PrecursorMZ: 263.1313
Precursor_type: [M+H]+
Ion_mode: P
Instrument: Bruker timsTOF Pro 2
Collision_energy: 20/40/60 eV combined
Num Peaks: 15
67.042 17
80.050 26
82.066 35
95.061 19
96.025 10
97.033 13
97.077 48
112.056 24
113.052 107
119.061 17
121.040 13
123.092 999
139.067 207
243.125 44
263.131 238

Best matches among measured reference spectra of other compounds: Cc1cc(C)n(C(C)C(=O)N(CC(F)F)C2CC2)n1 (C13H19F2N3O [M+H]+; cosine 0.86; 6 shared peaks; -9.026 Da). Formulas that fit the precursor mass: C5H17ClF2N8 (+2.8 ppm), C13H15FN4O (+3.9 ppm), C13H23FS2 (+5.7 ppm), C16H14N4 (+8.3 ppm), C10H19FN4OS (-8.9 ppm); 15 CHNOPSFCl formulas within 10 ppm. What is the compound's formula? C13H15FN4O. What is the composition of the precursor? C13H16FN4O+. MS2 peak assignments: 243.125 C13H15N4O+, 139.067 C7H8FN2+, 113.052 C5H6FN2+, 97.077 C5H9N2+. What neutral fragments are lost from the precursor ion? FH (hydrogen fluoride) to 243.125. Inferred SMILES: Cc1cc(C)n(C(C)C(=O)Nc2ccncc2F)n1.
